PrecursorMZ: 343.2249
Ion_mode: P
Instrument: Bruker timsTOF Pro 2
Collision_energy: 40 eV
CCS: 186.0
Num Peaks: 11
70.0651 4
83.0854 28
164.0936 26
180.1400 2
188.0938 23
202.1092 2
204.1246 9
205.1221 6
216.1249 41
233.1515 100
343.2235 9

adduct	[M+H]+
candidate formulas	C18H26N6O (+2.4 ppm), C23H28F2 (+5.0 ppm), C22H30O3 (-5.5 ppm); 25 CHNOPSFCl formulas within 10 ppm
formula	C18H26N6O
diagnostic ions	70.0651 = pyrrolinium (proline/pyrrolidine immonium)
smiles	C1CCCCC1C(=O)N1CCC(Nc2ncnc3c2ncn3CC)C1
